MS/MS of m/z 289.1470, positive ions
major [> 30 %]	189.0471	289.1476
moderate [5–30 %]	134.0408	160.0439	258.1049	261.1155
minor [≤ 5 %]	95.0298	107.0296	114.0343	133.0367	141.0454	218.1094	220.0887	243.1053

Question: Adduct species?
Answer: [M+H]+
Question: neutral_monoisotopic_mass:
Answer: 288.1386
Question: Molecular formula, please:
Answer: C15H17FN4O
Question: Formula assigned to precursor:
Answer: C15H18FN4O+
Question: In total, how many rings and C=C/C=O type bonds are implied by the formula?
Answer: 9
Question: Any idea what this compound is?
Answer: 1-(2-fluorophenyl)-N-methyl-N-(pyrrolidin-3-yl)-1H-pyrazole-3-carboxamide
Question: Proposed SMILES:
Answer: CN(C(=O)c1ccn(-c2ccccc2F)n1)C1CCNC1
Question: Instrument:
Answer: Bruker timsTOF Pro 2
Question: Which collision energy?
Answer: 20/40/60 eV combined
